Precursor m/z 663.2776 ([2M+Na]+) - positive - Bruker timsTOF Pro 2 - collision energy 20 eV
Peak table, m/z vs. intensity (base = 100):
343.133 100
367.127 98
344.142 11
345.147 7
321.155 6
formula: C16H18F2N4O
